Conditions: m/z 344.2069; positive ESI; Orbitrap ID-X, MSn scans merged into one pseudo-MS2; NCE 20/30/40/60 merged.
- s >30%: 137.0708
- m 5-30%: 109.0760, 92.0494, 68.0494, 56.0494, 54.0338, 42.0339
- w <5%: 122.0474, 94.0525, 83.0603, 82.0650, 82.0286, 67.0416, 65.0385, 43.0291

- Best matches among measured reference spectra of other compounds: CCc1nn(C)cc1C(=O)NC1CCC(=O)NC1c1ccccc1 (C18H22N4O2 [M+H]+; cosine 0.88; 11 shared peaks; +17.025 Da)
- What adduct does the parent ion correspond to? [M+H]+
- Exact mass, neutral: 343.2008
- Formulas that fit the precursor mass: C11H30FN7S2 (+2.4 ppm), C18H25N5O2 (-3.5 ppm), C16H24F3N5 (+3.6 ppm); 17 CHNOPSFCl formulas within 5 ppm
- State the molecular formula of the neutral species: C18H25N5O2
- MS2 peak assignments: 137.0708 C7H9N2O+; 109.0760 C6H9N2+; 92.0494 C6H6N+; 54.0338 C3H4N+; 42.0339 C2H4N+
- Predicted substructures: amide, pyrrolidine, pyrazole
- What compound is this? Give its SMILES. n1nc(C23CCC2CCN3C(=O)c2cn(C)nc2CC)oc1C(C)C
